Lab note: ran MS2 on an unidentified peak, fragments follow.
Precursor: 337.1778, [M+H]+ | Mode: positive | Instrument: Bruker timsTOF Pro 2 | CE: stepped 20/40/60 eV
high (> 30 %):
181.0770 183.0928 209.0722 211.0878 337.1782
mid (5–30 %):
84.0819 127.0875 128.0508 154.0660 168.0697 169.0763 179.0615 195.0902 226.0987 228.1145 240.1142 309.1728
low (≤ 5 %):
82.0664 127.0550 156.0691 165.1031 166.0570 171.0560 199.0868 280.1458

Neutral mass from [M+H]+: 337.1778 - 1.0073 = 336.1705 Da.
41 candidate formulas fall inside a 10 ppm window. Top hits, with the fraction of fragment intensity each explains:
C10H22ClFN10 +1.1 ppm, 74%
C18H20N6O +2.0 ppm, 98%
C10H24N8O3S +3.9 ppm, 94%
Taking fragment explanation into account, C18H20N6O ranks highest (+2.0 ppm; RDBE 12).
Breaking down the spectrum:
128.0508 C9H6N+, loss of C9H15N5O
127.0875 C6H11N2O+, loss of C12H10N4
84.0819 C5H10N+, loss of C13H11N5O
82.0664 C5H8N+, loss of C13H13N5O
Q: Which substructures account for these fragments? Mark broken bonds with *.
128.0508 *c1cccc2ncccc12
127.0875 *C(=O)N1CCC(CN)C1
82.0664 *CC1CCN(*)C1
Name: 1-{1-[5-methyl-1-(quinolin-5-yl)-1H-1,2,3-triazole-4-carbonyl]pyrrolidin-3-yl}methanamine; Formula: C18H20N6O; SMILES: Cc1c(C(=O)N2CCC(CN)C2)nnn1-c1cccc2ncccc12
The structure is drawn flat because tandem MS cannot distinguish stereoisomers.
